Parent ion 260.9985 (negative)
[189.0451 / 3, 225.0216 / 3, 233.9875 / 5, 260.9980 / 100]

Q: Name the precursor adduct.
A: [M-H]-
Q: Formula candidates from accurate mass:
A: C10H4FN4O2P (+0.7 ppm), C11H12ClFS2 (+1.8 ppm), C13H8Cl2N2 (-2.6 ppm); 20 CHNOPSFCl formulas within 5 ppm
Q: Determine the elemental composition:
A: C13H8Cl2N2
Q: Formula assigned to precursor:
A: C13H7Cl2N2-
Q: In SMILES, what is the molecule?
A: N#CC(=Cc1ccc[nH]1)c1ccc(Cl)c(Cl)c1
Q: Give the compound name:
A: ANI-7
Q: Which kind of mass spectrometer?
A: Orbitrap ID-X
Q: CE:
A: 20% (normalized)
